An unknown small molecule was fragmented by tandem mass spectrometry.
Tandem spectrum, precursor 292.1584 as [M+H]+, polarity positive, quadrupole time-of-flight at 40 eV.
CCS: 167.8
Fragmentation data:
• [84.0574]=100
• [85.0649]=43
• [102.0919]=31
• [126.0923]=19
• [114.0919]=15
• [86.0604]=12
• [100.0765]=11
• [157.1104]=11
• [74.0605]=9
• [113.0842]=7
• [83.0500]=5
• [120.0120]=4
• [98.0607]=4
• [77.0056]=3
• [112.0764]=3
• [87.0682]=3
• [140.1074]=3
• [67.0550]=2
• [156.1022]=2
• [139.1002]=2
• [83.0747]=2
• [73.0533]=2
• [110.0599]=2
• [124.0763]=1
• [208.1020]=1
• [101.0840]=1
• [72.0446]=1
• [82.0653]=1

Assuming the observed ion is [M+H]+, M is 292.1584 - 1.0073 = 291.1511 Da.
10 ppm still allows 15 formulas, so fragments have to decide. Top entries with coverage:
C12H23FN3O2P -0.2 ppm, 96%
C11H19F2N5O2 +1.5 ppm, 98%
C13H25NO4S +2.4 ppm, 99%
Candidates C13H25NO4S and C11H19F2N5O2 share identical fragment coverage; final call C13H25NO4S (+2.4 ppm, RDBE 2).
Main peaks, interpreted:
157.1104 C8H15NO2+, loss of C5H11O2S
126.0923 C7H12NO+, loss of C6H14O3S
114.0919 C6H12NO+, loss of C7H14O3S
102.0919 C5H12NO+, loss of C8H14O3S
100.0765 C5H10NO+, loss of C8H16O3S
86.0604 C4H8NO+, loss of C9H18O3S
85.0649 C5H9O+, loss of C8H17NO3S
84.0574 C5H8O+, loss of C8H18NO3S
74.0605 C3H8NO+, loss of C10H18O3S
Explained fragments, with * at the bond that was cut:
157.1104 *C(C)C(=O)NCC1CCCO1
102.0919 *NCC1CCCO1
100.0765 *NCC1CCCO1
86.0604 *CNC(=O)C(*)C
The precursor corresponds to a C13H25NO4S species with structure CC(C(=O)NCC1CCCO1)S(=O)(=O)CC(C)(C)C.
